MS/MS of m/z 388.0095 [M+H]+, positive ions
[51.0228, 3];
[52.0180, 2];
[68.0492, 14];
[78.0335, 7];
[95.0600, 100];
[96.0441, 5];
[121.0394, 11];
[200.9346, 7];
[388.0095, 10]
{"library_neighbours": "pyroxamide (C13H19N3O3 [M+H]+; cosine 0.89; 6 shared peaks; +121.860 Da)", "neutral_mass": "387.0019", "formula": "C17H11BrFN3O2", "fragments": "200.9346 C7H3BrFO+; 121.0394 C6H5N2O+; 96.0441 C5H6NO+; 95.0600 C5H7N2+; 78.0335 C5H4N+; 68.0492 C4H6N+", "class": "Organooxygen compounds / Carbonyl compounds", "smiles": "O=C(Nc1cccnc1)c1cc(C(=O)c2c(F)cccc2Br)c[nH]1", "name": "ERK5-IN-2", "instrument": "Orbitrap ID-X, MSn scans merged into one pseudo-MS2", "collision_energy": "NCE 20/30/40/60 merged"}
